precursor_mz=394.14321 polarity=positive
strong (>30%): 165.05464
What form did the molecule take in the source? [M+H]+. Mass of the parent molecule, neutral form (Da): 393.1358. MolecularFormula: C18H23N3O5S. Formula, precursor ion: C18H24N3O5S+. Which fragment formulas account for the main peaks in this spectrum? 165.05464 C9H9O3+. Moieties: amide, sulfone, methoxy, benzene ring, piperidine, imidazole. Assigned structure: COc1ccc(C(=O)N2CCC(S(=O)(=O)c3nccn3C)CC2)cc1OC. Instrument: Orbitrap ID-X. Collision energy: NCE 30.
